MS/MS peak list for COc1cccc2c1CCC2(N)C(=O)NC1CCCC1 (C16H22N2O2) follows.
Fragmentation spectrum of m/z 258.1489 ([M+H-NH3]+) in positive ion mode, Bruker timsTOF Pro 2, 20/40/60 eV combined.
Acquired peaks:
mz[86.097] = 57 <C5H12N+>
mz[89.039] = 37 <C7H5+>
mz[91.055] = 226 <C7H7+>
mz[104.063] = 37 <C8H8+>
mz[107.050] = 46 <C7H7O+>
mz[115.055] = 1000 <C9H7+>
mz[117.071] = 103 <C9H9+>
mz[131.050] = 83 <C9H7O+>
mz[132.058] = 175 <C9H8O+>
mz[145.066] = 716 <C10H9O+>
mz[147.080] = 810 <C10H11O+>
mz[162.092] = 156 <C10H12NO+>
mz[173.060] = 286 <C11H9O2+>
mz[190.087] = 358 <C11H12NO2+>
mz[230.155] = 96 <C15H20NO+>
mz[258.149] = 915 <C16H20NO2+>
